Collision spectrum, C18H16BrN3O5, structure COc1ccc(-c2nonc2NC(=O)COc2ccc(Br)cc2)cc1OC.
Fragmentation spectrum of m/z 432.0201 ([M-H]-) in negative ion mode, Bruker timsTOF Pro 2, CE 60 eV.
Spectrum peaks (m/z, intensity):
<78.9189, 100> Br-,<170.9457, 61> C6H4BrO-,<194.9553, 5>
